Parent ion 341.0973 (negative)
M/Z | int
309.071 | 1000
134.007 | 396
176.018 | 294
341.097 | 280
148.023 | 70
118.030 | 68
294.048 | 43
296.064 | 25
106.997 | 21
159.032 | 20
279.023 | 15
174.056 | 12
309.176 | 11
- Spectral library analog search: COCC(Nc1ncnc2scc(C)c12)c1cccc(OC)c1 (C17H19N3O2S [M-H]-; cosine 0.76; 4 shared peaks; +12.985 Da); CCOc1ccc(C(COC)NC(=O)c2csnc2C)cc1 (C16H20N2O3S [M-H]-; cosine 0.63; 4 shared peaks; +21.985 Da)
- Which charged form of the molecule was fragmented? [M-H]-
- Give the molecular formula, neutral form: C18H18N2O3S
- Give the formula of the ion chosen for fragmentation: C18H17N2O3S-
- Exercise: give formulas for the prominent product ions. 309.071 C17H13N2O2S-; 294.048 C16H10N2O2S-; 176.018 C9H6NOS-; 134.007 C7H4NS-
- Propose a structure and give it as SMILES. COCC(NC(=O)c1ccc2ncsc2c1)c1cccc(OC)c1
- Common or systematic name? N-[2-methoxy-1-(3-methoxyphenyl)ethyl]-1,3-benzothiazole-6-carboxamide
- Instrument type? Bruker timsTOF Pro 2
- Energy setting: 20/40/60 eV combined
- Collision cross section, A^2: 186.6
